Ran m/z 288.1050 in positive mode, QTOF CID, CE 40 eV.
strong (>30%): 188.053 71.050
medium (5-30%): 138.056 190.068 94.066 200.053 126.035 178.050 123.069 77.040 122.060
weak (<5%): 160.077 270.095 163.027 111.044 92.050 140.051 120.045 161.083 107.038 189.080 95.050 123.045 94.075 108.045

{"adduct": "[M+H]+", "precursor_ion": "C13H16F2NO4+", "formula": "C13H15F2NO4", "groups": "amide; methoxy; benzene ring", "smiles": "COc1ccc(NC(=O)C2CCCO2)cc1OC(F)F"}
